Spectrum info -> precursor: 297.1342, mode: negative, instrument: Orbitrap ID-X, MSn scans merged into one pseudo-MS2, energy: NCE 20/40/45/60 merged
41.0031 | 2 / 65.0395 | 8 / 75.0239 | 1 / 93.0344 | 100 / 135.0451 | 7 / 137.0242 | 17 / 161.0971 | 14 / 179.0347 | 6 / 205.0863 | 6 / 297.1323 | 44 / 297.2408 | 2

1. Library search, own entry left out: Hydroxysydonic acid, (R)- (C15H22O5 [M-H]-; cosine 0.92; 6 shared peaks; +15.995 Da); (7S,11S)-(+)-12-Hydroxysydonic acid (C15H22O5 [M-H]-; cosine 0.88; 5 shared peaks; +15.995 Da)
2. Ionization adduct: [M-H]-
3. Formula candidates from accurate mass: C15H22O6 (-0.5 ppm), C11H19ClN8 (-2.2 ppm), C8H22N6O4S (-2.8 ppm), C14H17F3N4 (+3.2 ppm), C16H26OS2 (-3.5 ppm); 16 CHNOPSFCl formulas within 5 ppm
4. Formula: C15H22O6
5. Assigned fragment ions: 161.0971 C11H13O-, 137.0242 C7H5O3-, 93.0344 C6H5O-
6. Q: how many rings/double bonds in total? 5
7. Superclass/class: Sesquiterpenoids
8. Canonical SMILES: CC(O)(CO)CCCC(C)(O)c1ccc(C(=O)O)cc1O
9. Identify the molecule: 3-hydroxy-4-(2,6,7-trihydroxy-6-methylheptan-2-yl)benzoic acid
